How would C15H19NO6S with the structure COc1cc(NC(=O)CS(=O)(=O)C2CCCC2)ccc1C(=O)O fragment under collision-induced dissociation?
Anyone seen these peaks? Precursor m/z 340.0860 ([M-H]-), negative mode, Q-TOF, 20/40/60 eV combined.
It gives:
63.963 5
78.986 38
107.039 5
118.030 22
122.060 5
133.016 2
147.048 26
148.040 67
166.050 4
173.028 21
192.030 100
340.087 38
